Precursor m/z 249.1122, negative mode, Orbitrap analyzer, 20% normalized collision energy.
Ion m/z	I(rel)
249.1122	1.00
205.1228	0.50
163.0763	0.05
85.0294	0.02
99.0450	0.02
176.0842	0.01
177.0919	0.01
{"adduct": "[M-H]-", "formula": "C14H18O4", "class": "1-benzopyrans", "name": "Trolox", "smiles": "Oc1c(C)c(C)c2c(c1C)CCC(C)(C(=O)O)O2"}
